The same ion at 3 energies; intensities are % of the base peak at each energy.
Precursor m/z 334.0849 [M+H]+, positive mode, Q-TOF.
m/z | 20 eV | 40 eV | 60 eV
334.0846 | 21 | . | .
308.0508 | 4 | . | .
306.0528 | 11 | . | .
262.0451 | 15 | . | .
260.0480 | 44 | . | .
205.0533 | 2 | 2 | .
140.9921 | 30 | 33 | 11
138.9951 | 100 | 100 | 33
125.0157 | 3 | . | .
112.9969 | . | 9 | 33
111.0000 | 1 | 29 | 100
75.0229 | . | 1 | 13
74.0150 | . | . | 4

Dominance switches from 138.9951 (C7H4ClO+) to 111.0000 (C6H4Cl+) across the collision energy range.
Which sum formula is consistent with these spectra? C17H16ClNO4
Structure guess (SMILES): CCOC(=O)COc1cccc(NC(=O)c2cccc(Cl)c2)c1
